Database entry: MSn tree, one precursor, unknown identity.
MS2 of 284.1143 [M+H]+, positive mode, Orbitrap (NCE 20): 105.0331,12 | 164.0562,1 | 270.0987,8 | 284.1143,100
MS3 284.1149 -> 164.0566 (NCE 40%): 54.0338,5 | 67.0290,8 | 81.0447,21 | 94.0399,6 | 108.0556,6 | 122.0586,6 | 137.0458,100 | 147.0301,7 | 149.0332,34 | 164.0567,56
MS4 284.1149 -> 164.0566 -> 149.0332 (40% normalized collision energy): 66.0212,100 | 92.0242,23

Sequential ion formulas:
C14H14N5O2+ -(C8H8O)-> C6H6N5O+ -(CH3)-> C5H3N5O+
1. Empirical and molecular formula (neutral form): C14H13N5O2
2. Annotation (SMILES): COCc1ncc(-c2noc(-c3ccccc3)n2)c(N)n1
3. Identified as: 2-(methoxymethyl)-5-(5-phenyl-1,2,4-oxadiazol-3-yl)pyrimidin-4-amine
